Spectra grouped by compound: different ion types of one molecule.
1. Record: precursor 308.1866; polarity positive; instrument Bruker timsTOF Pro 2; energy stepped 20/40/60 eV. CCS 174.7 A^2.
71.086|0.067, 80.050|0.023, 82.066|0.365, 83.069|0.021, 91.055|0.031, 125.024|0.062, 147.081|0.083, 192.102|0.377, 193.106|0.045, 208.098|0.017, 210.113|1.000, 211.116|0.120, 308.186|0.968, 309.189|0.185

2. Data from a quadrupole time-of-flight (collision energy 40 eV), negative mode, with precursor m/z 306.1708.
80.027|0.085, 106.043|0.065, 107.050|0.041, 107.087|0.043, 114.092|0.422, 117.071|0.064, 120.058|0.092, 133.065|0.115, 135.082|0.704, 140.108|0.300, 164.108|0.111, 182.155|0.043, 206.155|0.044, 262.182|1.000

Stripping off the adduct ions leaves 307.1793 from 308.1866 as [M+H]+, 307.1781 from 306.1708 as [M-H]-.
{"formula": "C17H25NO4", "fragments": "from the [M-H]- precursor, 262.182 C16H24NO2-, 140.108 C8H14NO-, 135.082 C9H11O-, 133.065 C9H9O-, 114.092 C6H12NO-", "smiles": "CC(C)C(C)C(=O)N1CCC(Cc2occc2C(=O)O)CC1"}
